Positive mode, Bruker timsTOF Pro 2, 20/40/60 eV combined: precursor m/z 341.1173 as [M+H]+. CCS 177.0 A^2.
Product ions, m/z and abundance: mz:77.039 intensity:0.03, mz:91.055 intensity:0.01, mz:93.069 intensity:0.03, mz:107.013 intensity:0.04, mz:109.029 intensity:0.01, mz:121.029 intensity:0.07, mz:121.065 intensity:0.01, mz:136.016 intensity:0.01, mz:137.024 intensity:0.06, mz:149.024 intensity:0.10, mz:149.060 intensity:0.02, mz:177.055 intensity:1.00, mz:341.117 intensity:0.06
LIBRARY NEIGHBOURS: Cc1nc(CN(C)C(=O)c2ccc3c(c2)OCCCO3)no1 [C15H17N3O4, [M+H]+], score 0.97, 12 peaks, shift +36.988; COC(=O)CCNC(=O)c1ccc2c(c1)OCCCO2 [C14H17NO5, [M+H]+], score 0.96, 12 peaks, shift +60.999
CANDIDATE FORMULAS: C15H20N2O5S (+2.1 ppm), C11H11F3N10 (-5.9 ppm), C10H20F4N2O4S (+6.0 ppm); 83 CHNOPSFCl formulas within 10 ppm
FORMULA: C15H20N2O5S
FRAGMENTS: 177.055 C10H9O3+, 149.024 C8H5O3+, 137.024 C7H5O3+, 121.029 C7H5O2+, 107.013 C6H3O2+
DIAGNOSTIC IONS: 77.039 = phenyl
SMILES: O=S(C)(=O)N1CCN(C(=O)c2ccc3c(c2)OCCCO3)CC1
NAME: 1-(3,4-dihydro-2H-1,5-benzodioxepine-7-carbonyl)-4-methanesulfonylpiperazine
